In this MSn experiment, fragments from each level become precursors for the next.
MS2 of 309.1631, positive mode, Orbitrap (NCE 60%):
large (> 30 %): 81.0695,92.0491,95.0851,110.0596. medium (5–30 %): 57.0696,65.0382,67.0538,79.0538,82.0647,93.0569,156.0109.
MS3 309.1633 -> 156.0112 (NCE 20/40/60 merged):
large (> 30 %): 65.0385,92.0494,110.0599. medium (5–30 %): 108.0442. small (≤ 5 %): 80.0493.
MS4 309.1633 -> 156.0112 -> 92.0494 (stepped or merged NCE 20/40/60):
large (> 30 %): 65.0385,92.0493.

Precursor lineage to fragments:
C16H25N2O2S+ -(C10H19N)-> C6H6NO2S+ -(O2S)-> C6H6N+
Adduct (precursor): [M+H]+. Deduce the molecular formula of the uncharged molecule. C16H24N2O2S. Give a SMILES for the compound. CC1(C)CC2CC(C)(CN2S(=O)(=O)c2cccc(N)c2)C1.
